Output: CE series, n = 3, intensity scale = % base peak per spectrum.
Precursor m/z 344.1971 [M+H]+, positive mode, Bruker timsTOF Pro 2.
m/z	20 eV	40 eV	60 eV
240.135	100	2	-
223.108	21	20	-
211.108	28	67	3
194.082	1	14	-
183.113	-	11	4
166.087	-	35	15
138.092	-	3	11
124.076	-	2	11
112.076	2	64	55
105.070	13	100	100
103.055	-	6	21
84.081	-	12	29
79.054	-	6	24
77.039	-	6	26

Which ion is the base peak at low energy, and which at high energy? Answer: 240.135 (C11H18N3O3+) and 105.070 (C8H9+), respectively.
- Note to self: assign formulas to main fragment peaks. 240.135 C11H18N3O3+, 223.108 C11H15N2O3+, 211.108 C10H15N2O3+, 194.082 C10H12NO3+, 183.113 C9H15N2O2+, 166.087 C9H12NO2+, 138.092 C8H12NO+, 124.076 C7H10NO+
- Neutral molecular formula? C19H25N3O3
- Structure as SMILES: CC(c1ccccc1)N1CC(C(=O)N2CCCC(C(N)=O)C2)CC1=O
